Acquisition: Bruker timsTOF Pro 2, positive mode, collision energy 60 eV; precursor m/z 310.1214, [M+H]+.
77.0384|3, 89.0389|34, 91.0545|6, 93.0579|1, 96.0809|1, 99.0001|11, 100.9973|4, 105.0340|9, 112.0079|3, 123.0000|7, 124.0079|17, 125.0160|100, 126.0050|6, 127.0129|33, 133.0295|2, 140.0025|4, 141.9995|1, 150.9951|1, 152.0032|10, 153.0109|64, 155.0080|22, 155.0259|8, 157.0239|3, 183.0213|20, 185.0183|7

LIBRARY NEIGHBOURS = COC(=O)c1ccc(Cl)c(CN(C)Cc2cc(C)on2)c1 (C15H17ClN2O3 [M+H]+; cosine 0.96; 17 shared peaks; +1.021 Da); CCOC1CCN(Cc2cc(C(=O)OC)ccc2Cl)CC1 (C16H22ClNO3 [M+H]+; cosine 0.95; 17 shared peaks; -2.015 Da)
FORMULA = C16H20ClNO3
SMILES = COC(=O)c1ccc(Cl)c(CN2CCC3(CCOC3)C2)c1
